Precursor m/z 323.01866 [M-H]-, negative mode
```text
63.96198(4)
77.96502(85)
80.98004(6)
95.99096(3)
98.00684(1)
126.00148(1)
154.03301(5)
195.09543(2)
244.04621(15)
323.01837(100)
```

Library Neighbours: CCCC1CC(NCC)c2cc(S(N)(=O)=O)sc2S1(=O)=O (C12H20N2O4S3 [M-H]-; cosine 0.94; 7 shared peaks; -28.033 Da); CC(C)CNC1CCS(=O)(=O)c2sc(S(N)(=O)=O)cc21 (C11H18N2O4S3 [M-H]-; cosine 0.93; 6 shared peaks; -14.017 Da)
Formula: C10H16N2O4S3
Rdbe: 4
Smiles: c1c(S(N)(=O)=O)sc2c1C(NCC)CC(C)S2(=O)=O
Name: dorzolamide
Instrument: Orbitrap ID-X, MSn scans merged into one pseudo-MS2
Collision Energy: merged NCE 20/30/40/45/60
